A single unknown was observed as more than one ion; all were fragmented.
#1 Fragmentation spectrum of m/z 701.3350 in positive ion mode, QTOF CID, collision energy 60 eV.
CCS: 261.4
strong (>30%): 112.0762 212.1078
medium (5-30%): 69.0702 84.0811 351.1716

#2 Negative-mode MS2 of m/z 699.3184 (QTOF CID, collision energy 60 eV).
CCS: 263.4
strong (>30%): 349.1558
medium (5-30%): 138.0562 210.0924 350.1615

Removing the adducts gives 350.1639 from 701.3350 as [2M+H]+, 350.1628 from 699.3184 as [2M-H]-.
Write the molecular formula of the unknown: C21H22N2O3
For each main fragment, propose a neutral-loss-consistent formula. from the [2M+H]+ precursor, 351.1716 C21H23N2O3+; 212.1078 C14H14NO+; 112.0762 C6H10NO+; 84.0811 C5H10N+; 69.0702 C5H9+
Assigned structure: O=C1CCCCC(C(=O)Nc2cccc(-c3ccc4c(c3)CCO4)c2)N1
